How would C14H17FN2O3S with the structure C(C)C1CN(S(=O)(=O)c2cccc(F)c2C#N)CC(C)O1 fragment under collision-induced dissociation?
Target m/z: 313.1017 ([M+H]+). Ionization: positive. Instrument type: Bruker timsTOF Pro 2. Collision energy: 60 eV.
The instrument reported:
{"peak_list": [[120.025,100],[100.019,53],[148.031,48],[84.081,35],[134.041,30],[135.049,20],[133.045,16],[107.030,12],[162.059,12],[140.050,11],[138.035,10],[139.997,9],[158.041,8],[70.066,7],[183.987,7],[122.041,6]]}
CCS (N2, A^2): 181.1
